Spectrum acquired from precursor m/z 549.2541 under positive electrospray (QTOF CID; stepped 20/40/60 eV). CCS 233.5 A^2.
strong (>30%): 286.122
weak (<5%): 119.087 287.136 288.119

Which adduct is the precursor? [2M+Na]+. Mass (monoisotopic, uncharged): 263.1322. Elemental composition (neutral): C15H18FNO2. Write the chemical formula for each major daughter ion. 286.122 C15H18FNNaO2+. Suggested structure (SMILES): O=C(N1CC(O)C1)C1(c2ccc(F)cc2)CCCC1. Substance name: 1-[1-(4-fluorophenyl)cyclopentanecarbonyl]azetidin-3-ol.
